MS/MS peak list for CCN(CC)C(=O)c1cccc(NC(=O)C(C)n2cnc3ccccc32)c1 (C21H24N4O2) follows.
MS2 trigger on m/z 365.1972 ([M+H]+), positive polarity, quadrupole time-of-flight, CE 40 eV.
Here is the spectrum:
mz,Int.,assignment
292.108,1.000,C17H14N3O2+
119.061,0.594,C7H7N2+
146.060,0.431,C9H8NO+
174.055,0.344,C10H8NO2+
219.150,0.258,C13H19N2O+
120.045,0.162,C7H6NO+
264.113,0.151,C16H14N3O+
249.089,0.106,
236.118,0.101,C15H14N3+
118.066,0.078,C8H8N+
221.095,0.074,
246.103,0.061,C16H12N3+
193.077,0.042,
145.077,0.035,C9H9N2+
219.092,0.035,
